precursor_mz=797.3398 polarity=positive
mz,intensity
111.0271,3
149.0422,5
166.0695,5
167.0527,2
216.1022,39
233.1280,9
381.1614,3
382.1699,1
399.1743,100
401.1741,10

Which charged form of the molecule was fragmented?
[2M+H]+
What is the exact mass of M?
398.1664
What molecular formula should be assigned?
C22H26N2O3S
Identify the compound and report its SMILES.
CC1(CNC(=O)c2ccc(CN3CCCCC3=O)cc2)OCCc2sccc21
Instrument:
Bruker timsTOF Pro 2
Collision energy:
stepped 20/40/60 eV
Collision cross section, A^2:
279.5
